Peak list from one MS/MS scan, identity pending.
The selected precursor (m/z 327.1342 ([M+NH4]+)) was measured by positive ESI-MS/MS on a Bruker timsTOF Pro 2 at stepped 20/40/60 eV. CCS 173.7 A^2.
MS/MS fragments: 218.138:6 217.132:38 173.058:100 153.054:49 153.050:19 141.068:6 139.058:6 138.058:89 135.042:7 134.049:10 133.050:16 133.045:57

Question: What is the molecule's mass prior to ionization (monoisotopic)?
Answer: 309.1010
Question: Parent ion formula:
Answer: C13H22F3N2O2S+
Question: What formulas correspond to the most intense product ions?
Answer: 173.058 C9H8F3+; 138.058 C4H12NO2S+; 133.045 C9H6F+
Question: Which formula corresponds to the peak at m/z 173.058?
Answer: C9H8F3+
Question: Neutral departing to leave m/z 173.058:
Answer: C4H14N2O2S
Question: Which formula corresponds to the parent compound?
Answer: C13H18F3NO2S
Question: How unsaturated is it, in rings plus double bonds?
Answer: 4
Question: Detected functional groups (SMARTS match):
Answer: sulfonamide, benzene ring, trifluoromethyl
Question: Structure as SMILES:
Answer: CCCCS(=O)(=O)NC(C)c1cccc(C(F)(F)F)c1
